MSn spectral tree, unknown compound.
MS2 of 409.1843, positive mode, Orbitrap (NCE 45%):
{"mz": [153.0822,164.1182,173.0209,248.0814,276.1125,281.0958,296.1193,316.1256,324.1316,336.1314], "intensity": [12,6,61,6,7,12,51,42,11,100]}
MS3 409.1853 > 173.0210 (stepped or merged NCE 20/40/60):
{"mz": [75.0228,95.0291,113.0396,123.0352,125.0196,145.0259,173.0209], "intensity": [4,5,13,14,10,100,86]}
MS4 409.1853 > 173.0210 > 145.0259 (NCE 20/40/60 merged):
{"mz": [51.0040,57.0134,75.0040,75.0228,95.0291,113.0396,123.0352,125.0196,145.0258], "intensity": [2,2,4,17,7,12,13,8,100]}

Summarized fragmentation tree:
C20H24F3N4O2+ -(C12H20N4O)-> C8H4F3O+ -(CO)-> C7H4F3+
Q: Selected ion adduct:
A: [M+H]+
Q: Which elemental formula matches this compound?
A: C20H23F3N4O2
Q: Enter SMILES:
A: CCC(=O)NCc1nc2c(n1CC)CN(C(=O)c1ccccc1C(F)(F)F)CC2
